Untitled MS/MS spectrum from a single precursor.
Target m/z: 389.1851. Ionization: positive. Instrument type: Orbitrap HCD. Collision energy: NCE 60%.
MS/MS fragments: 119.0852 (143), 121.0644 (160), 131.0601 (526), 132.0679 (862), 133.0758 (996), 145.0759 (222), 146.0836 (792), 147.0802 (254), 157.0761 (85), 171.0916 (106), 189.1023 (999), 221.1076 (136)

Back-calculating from [M+H]+, 389.1851 - 1.0073 yields a neutral mass of 388.1778 Da.
A 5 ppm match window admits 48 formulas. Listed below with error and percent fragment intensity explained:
C19H25ClN6O 0.0 ppm, 100%
C18H25N6O2P +0.4 ppm, 100%
C24H24N2O3 -2.2 ppm, 100%
Tie-break: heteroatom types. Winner C24H24N2O3 (-2.2 ppm, RDBE 14); runner-up C19H25ClN6O needs more element kinds.
Interpreting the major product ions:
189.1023 C11H13N2O+, loss of C13H12O2
147.0802 C10H11O+, loss of C14H14N2O2
146.0836 C9H10N2+, loss of C15H15O3
145.0759 C9H9N2+, loss of C15H16O3
133.0758 C8H9N2+, loss of C16H16O3
132.0679 C8H8N2+, loss of C16H17O3
131.0601 C8H7N2+, loss of C16H18O3
Which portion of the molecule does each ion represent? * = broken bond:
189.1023 *Cc1nc2ccccc2n1CC(O)C*
147.0802 *CC(*)COc1ccc(C)cc1
146.0836 *Cc1nc2ccccc2n1C*
145.0759 *Cc1nc2ccccc2n1C*
These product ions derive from n1(CC(O)COc2ccc(C)cc2)c(COc2ccccc2)nc2ccccc21, molecular formula C24H24N2O3.
